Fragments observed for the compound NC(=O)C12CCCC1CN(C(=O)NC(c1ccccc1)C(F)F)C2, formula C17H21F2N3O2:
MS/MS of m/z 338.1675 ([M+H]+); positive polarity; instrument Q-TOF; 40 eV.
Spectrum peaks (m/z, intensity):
> 30 %: m/z 110.097, 153.103
5–30 %: m/z 81.070, 93.070, 141.052
≤ 5 %: m/z 77.039, 91.055, 136.077, 138.093, 293.146
Ion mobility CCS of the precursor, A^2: 175.8
